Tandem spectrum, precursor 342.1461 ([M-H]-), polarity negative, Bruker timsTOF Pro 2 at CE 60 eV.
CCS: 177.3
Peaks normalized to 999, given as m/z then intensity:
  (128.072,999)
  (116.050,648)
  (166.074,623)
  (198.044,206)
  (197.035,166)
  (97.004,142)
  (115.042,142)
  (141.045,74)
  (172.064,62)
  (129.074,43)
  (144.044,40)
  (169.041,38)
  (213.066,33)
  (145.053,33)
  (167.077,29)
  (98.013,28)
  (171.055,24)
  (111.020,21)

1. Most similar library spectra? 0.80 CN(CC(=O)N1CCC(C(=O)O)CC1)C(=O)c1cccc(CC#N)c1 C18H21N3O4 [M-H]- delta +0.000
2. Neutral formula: C18H21N3O4
3. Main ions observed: 198.044 C11H6N2O2-; 197.035 C11H5N2O2-; 166.074 C8H10N2O2-; 128.072 C6H10NO2-; 116.050 C8H6N-
4. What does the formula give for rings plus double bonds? 10
5. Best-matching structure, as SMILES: CN(CC(=O)N1CCCC(C(=O)O)C1)C(=O)c1cccc(CC#N)c1
